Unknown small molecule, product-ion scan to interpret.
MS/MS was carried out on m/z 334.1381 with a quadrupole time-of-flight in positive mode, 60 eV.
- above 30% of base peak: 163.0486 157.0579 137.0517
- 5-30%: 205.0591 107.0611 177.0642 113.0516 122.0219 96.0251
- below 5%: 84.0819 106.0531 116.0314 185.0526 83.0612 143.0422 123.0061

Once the [M+H]+ adduct is accounted for, M = 334.1381 - 1.0073 = 333.1308 Da.
Elemental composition C14H18F3N3O3 (+2.4 ppm, RDBE 6), picked from 54 formulas within 10 ppm.
Diagnostic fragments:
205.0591 C8H8F3N2O+, loss of C6H11NO2
177.0642 C7H8F3N2+, loss of C7H11NO3
163.0486 C6H6F3N2+, loss of C8H13NO3
122.0219 C4H3F3N+, loss of C10H16N2O3
84.0819 C5H10N+, loss of C9H9F3N2O3; tetrahydropyridinium (piperidine type)
Cleavage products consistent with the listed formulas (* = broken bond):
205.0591 *C(=O)CC(c1nccn1C)C(F)(F)F
177.0642 *CC(c1nccn1C)C(F)(F)F
163.0486 *C(c1nccn1C)C(F)(F)F
84.0819 *C1CCCCN1*
Result: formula C14H18F3N3O3, SMILES Cn1ccnc1C(CC(=O)N1CCCCC1C(=O)O)C(F)(F)F
